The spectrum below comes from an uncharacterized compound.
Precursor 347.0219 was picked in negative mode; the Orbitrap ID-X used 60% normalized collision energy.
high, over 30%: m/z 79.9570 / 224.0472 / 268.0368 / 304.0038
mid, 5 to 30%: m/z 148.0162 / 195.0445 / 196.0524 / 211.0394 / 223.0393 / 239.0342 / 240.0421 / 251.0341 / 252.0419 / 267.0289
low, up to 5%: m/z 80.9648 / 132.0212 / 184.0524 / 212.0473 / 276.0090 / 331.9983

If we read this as [M-H]-, the neutral should be 347.0219 + 1.0073 = 348.0292 Da.
73 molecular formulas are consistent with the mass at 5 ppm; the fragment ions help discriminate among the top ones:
C10H13N4O6PS -0.5 ppm, 89%
C11H13ClN4O5S -1.0 ppm, 83%
C16H12O7S -3.4 ppm, 100%
C16H12O7S is favoured by the fragmentation data (-3.4 ppm; RDBE 11).
Diagnostic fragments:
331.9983 C15H8O7S-, loss of a methyl radical (CH3)
304.0038 C14H8O6S-, loss of C2H3O
252.0419 C15H8O4-, loss of CH3O3S
251.0341 C15H7O4-, loss of CH4O3S
224.0472 C14H8O3-, loss of C2H3O4S
223.0393 C14H7O3-, loss of C2H4O4S
79.9570 O3S-, loss of C16H11O4; SO3 radical anion
Fragments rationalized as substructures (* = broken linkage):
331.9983 *Oc1ccc(-c2coc3cc(O)ccc3c2=O)cc1S(=O)(=O)O
252.0419 *Oc1ccc(-c2coc3cc(O)ccc3c2=O)cc1*
251.0341 *Oc1ccc(-c2coc3cc(O)ccc3c2=O)cc1*
79.9570 *S(=O)(=O)O
So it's COc1ccc(-c2coc3cc(O)ccc3c2=O)cc1S(=O)(=O)O, which fits C16H12O7S.
